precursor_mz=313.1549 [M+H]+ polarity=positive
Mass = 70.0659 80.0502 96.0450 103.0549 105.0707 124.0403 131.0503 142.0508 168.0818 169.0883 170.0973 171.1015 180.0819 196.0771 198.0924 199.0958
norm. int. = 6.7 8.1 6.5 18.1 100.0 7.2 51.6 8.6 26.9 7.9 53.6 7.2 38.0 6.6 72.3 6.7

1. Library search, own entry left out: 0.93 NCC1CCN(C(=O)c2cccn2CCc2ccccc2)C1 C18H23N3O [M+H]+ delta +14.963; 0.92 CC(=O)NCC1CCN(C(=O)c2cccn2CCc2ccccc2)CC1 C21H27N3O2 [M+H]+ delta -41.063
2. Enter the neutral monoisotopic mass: 312.1474
3. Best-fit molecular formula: C18H20N2O3
4. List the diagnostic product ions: 70.0659 = pyrrolinium (proline/pyrrolidine immonium)
5. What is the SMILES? O=C(O)C1CCN(C(=O)c2cccn2CCc2ccccc2)C1
6. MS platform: Bruker timsTOF Pro 2
7. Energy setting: 40 eV
8. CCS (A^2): 169.5
